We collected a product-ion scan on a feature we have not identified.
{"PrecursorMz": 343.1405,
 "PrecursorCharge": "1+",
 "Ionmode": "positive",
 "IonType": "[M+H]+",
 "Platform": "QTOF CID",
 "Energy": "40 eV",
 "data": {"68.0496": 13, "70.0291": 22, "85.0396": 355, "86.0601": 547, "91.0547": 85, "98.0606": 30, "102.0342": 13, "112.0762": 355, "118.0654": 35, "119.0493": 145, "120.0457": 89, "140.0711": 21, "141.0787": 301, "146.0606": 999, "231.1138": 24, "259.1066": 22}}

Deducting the [M+H]+ adduct from the precursor gives 343.1405 - 1.0073 = 342.1332 Da.
Q: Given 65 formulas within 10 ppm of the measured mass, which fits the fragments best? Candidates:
C17H18N4O4 +1.2 ppm, 100%
C12H19ClN8O2 +3.7 ppm, 100%
C11H19N8O3P +4.2 ppm, 100%
C10H15FN10O3 +5.7 ppm, 100%
C15H15FN8O -6.0 ppm, 100%
Tied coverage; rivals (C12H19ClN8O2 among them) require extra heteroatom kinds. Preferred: C17H18N4O4, +1.2 ppm, RDBE 11.
Breaking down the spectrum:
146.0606 C9H8NO+, loss of C8H11N3O3
120.0457 C7H6NO+, loss of C10H13N3O3
119.0493 C8H7O+, loss of C9H12N4O3
118.0654 C8H8N+, loss of C9H11N3O4
112.0762 C6H10NO+, loss of C11H9N3O3
91.0547 C7H7+, loss of C10H12N4O4
86.0601 C4H8NO+, loss of C13H11N3O3
85.0396 C3H5N2O+, loss of C14H14N2O3
Fragment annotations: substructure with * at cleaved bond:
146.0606 *C(C)Oc1ccccc1C#N
120.0457 *Oc1ccccc1C#N
119.0493 *c1ccccc1OC(*)C
86.0601 *C1COCCN1*
All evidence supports C17H18N4O4 with the connectivity Cc1nnc(C2COCCN2C(=O)C(C)Oc2ccccc2C#N)o1.
